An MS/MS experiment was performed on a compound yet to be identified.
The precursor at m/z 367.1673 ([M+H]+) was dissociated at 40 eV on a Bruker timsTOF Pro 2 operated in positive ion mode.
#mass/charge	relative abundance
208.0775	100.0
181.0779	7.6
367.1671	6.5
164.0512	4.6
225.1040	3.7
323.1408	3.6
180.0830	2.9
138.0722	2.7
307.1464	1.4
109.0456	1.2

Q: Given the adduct [M+H]+, what is the neutral mass? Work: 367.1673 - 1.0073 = 366.1600 Da.
Accurate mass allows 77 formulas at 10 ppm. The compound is C18H23FN2O5 (+2.5 ppm, 8 rings plus double bonds).
What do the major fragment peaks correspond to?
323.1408 C16H20FN2O4+, loss of C2H4O
225.1040 C11H14FN2O2+, loss of C7H10O3
208.0775 C11H11FNO2+, loss of C7H13NO3
181.0779 C9H10FN2O+, loss of C9H14O4
164.0512 C9H7FNO+, loss of C9H17NO4
Substructures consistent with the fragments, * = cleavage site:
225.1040 *NC(=O)c1ccc(N2CCOCC2)c(F)c1
208.0775 *C(=O)c1ccc(N2CCOCC2)c(F)c1
Everything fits 2-{4-[3-fluoro-4-(morpholin-4-yl)benzamido]oxan-4-yl}acetic acid, C18H23FN2O5, SMILES O=C(O)CC1(NC(=O)c2ccc(N3CCOCC3)c(F)c2)CCOCC1.
